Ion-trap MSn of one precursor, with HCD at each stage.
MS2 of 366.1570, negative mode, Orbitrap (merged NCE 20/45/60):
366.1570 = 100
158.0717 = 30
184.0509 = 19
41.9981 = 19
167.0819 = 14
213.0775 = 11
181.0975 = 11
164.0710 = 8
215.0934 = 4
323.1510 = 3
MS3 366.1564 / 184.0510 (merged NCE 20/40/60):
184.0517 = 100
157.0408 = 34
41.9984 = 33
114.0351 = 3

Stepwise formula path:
C19H20N5O3-, minus C9H14N2O2 gives C10H6N3O-
adduct: [M-H]-
formula: C19H21N5O3
smiles: O=C(CN1C(=O)NC2(CCCCC2)C1=O)Nc1cccc(-c2cn[nH]c2)c1
